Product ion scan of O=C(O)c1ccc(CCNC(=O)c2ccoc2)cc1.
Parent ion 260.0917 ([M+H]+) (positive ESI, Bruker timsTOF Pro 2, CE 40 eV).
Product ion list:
mass | abundance
:--- | :---
77.039 | 354
79.055 | 189
95.013 | 414
102.046 | 25
103.055 | 999
105.070 | 424
119.050 | 28
131.050 | 753
Collision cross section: 159.7
